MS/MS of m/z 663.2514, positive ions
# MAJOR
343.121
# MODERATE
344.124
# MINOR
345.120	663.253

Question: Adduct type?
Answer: [2M+Na]+
Question: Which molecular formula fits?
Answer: C15H20N4O2S
Question: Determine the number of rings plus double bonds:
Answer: 8
Question: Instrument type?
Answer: Bruker timsTOF Pro 2
Question: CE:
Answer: 20 eV
Question: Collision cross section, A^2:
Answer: 244.3
